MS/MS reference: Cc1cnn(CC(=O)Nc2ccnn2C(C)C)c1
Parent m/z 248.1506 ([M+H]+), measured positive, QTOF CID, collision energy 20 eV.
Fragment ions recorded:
83.0613 | 7
84.0564 | 14
95.0609 | 30
96.0568 | 11
112.0511 | 2
123.0559 | 13
124.0512 | 24
188.0937 | 9
206.1044 | 100
248.1513 | 15
